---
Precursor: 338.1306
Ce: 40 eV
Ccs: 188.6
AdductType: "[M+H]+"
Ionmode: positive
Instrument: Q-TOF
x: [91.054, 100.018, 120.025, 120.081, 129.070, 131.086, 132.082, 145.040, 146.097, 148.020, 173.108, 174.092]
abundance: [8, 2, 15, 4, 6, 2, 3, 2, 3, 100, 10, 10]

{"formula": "C19H16FN3O2", "fragments": "174.092 C11H12NO+, 173.108 C11H13N2+, 148.020 C8H3FNO+, 129.070 C10H9+, 120.025 C7H3FN+, 91.054 C7H7+", "groups": "amide, lactam, nitrile, benzene ring, aryl fluoride", "smiles": "N#Cc1cc(C(=O)NC2CCC(=O)NC2c2ccccc2)ccc1F", "name": "rac-3-cyano-4-fluoro-N-[(2R,3S)-6-oxo-2-phenylpiperidin-3-yl]benzamide"}
